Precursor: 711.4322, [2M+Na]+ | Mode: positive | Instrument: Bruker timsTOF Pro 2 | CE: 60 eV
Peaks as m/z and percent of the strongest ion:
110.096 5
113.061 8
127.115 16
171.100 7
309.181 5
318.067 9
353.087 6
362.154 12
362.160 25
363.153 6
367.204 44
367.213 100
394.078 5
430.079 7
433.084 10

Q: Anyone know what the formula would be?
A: C19H28N4O2
Q: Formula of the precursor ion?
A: C38H56N8NaO4+
Q: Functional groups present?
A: amide; primary amine; benzene ring; imidazole
Q: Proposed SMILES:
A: CC(C)n1c(CCNC(=O)C(N)C2CCOCC2)nc2ccccc21
Q: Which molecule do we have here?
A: 2-amino-2-(oxan-4-yl)-N-{2-[1-(propan-2-yl)-1H-1,3-benzodiazol-2-yl]ethyl}acetamide
